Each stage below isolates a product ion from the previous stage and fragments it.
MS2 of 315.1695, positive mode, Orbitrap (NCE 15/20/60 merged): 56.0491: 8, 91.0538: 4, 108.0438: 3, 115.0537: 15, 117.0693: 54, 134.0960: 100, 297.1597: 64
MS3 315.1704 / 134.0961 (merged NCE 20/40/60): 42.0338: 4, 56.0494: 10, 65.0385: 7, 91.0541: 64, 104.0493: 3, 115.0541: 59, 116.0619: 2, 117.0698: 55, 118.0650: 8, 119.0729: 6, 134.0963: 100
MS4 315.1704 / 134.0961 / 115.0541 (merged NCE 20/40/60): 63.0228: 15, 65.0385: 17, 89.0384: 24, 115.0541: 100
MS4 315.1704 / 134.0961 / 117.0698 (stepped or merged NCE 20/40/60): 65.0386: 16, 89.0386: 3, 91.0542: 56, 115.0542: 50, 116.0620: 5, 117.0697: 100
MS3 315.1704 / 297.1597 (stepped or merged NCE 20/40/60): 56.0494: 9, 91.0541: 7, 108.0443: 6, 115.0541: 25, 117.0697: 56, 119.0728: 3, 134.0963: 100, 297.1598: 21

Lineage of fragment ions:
C18H23N2O3+, minus C9H11NO3 gives C9H12N+, minus H5N gives C9H7+
C18H23N2O3+, minus C9H11NO3 gives C9H12N+, minus H3N gives C9H9+
C18H23N2O3+, minus H2O gives C18H21N2O2+
1. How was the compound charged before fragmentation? [M+H]+
2. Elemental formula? C18H22N2O3
3. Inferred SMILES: CCOc1ccc(NC(=O)NCC(C)(O)c2ccccc2)cc1
